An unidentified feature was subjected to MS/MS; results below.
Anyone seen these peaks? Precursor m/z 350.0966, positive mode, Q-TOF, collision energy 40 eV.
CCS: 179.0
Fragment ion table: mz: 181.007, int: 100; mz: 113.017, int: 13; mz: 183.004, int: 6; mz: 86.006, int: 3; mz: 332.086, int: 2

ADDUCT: [M+H]+
FORMULA: C19H15N3O2S
SMILES: c1cccc(NC(=O)c2cnc3n(c2=O)CCS3)c1-c1ccccc1
NAME: N-{[1,1'-biphenyl]-2-yl}-5-oxo-2H,3H,5H-[1,3]thiazolo[3,2-a]pyrimidine-6-carboxamide
